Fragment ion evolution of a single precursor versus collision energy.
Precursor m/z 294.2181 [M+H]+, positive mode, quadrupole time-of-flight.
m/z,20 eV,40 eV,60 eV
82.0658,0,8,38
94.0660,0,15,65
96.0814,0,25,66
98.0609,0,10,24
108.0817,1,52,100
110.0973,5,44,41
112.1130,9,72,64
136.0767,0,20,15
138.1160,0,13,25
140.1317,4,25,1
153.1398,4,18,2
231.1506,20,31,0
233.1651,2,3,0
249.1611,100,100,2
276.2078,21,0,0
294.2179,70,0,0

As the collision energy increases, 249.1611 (C14H21N2O2+) gives way to 108.0817 (C7H10N+) as the dominant ion.
{"formula": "C16H27N3O2", "smiles": "C1CCCc2onc(CN3CCC(O)(CN(C)C)CC3)c21"}
